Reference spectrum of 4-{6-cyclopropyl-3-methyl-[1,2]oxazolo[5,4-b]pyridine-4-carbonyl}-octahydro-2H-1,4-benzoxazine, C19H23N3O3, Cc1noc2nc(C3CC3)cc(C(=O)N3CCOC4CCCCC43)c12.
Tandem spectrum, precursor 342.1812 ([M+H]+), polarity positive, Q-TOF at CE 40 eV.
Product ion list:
{244.1086, 999}, {218.0942, 67}, {217.0959, 124}, {216.1133, 51}, {216.0824, 53}, {203.0816, 98}, {202.0981, 178}, {202.0617, 250}
{201.0662, 55}, {188.0604, 52}, {187.0512, 71}, {177.0659, 74}
